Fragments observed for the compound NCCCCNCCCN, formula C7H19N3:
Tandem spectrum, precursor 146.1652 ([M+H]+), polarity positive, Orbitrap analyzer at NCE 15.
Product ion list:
mz|Abundance|Ion
55.054|0.02|C4H7+
58.065|0.05|C3H8N+
72.081|1.00|C4H10N+
75.092|0.11|C3H11N2+
112.112|0.24|C7H14N+
129.139|0.21|C7H17N2+
146.165|0.29|C7H20N3+
